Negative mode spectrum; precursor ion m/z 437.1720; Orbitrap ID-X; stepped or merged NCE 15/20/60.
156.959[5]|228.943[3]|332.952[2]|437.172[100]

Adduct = [M+Cl]-
Neutral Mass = 402.2042
Formula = C23H30O6
